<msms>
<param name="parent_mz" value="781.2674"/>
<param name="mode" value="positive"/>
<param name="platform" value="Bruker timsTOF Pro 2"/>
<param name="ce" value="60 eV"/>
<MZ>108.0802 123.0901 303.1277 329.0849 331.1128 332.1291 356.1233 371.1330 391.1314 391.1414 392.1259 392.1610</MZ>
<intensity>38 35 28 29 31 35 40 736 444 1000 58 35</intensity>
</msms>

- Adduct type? [2M+H]+
- Anyone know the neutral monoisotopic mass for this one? 390.1304
- Formula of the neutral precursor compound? C19H17F3N4O2
- Precursor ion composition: C38H35F6N8O4+
- SMILES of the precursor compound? CC(C)c1cc(C(=O)Nc2cnn(-c3ccccc3)c2C(F)(F)F)cc(O)n1
